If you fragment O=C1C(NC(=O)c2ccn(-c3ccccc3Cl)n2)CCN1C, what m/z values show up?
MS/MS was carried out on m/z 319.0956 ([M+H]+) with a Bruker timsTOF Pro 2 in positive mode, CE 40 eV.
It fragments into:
70.0653:4[C4H8N+] 98.0604:37[C5H8NO+] 141.0449:3[C9H5N2+] 142.0531:18[C9H6N2+] 204.0326:11[C10H7ClN3+] 205.0168:100[C10H6ClN2O+] 230.0479:7[C12H9ClN3+]
Ion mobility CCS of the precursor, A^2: 174.3
